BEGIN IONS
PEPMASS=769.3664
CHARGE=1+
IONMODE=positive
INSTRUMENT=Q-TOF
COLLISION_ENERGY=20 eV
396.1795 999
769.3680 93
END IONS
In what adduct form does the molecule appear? [2M+Na]+
Neutral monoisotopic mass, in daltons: 373.1889
Molecular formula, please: C21H27NO5
